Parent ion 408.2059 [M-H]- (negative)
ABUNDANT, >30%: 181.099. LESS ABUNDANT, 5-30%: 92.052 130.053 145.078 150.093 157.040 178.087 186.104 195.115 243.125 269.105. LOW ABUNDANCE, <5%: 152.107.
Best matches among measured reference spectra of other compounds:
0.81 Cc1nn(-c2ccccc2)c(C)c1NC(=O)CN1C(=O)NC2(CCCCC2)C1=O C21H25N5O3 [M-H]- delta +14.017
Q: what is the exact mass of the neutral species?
409.2114
Identify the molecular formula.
C22H27N5O3
Molecular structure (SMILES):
Cc1nn(-c2ccccc2)c(C)c1NC(=O)CN1C(=O)NC2(CCCCCC2)C1=O
Which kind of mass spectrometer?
Bruker timsTOF Pro 2
Which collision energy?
60 eV
CCS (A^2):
210.0
